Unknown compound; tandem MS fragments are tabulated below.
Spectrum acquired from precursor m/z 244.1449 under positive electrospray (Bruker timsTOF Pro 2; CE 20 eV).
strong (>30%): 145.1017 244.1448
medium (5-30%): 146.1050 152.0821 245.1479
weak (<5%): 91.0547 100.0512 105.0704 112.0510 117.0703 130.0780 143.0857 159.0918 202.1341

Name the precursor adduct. [M+H]+
Mass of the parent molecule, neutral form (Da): 243.1372
Elemental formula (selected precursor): C14H18N3O+
What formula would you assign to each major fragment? 152.0821 C7H10N3O+, 145.1017 C11H13+, 117.0703 C9H9+
Any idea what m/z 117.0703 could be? C9H9+
Neutral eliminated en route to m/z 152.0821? C7H8
What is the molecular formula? C14H17N3O
What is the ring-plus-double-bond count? 8
Predicted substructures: benzene ring, pyrrolidine
Structure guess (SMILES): Cc1nnc(N2CCCC2c2ccccc2C)o1
Annotated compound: 2-methyl-5-[2-(2-methylphenyl)pyrrolidin-1-yl]-1,3,4-oxadiazole
